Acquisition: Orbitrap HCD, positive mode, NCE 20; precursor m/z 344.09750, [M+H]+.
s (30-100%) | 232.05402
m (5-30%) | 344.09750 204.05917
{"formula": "C16H14FN5OS", "smiles": "O=C(Nc1ccncc1F)C1CCCN1c1ncnc2sccc12"}
